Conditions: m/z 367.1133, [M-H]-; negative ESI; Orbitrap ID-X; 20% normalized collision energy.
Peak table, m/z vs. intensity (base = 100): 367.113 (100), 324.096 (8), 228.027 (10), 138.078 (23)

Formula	C15H15F3N6O2
Groups	amide, benzene ring, pyrrolidine, trifluoromethyl
Smiles	O=C(NCC(=O)N1CCCC1c1nn[nH]n1)c1ccc(C(F)(F)F)cc1
